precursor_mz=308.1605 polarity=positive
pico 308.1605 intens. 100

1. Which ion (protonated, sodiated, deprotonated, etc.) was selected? [M+H]+
2. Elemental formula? C15H21N3O4
3. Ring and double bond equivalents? 7
4. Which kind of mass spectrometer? Orbitrap ID-X
5. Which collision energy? NCE 20%
